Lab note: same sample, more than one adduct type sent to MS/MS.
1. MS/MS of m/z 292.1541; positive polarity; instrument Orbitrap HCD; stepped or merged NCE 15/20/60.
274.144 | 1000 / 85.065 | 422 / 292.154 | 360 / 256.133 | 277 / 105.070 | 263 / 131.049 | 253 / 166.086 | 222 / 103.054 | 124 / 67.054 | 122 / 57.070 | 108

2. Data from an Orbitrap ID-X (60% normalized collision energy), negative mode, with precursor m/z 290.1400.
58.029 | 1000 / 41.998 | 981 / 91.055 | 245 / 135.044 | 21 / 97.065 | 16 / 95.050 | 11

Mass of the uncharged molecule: 291.1468 from 292.1541 as [M+H]+, 291.1473 from 290.1400 as [M-H]-.
Molecular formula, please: C16H21NO4
Note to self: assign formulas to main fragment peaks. from the [M-H]- precursor, 91.055 C7H7-, 58.029 C2H4NO-, 41.998 CNO-
Deduced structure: O=C(CC1CCCCO1)NCCc1cccc(C(=O)O)c1
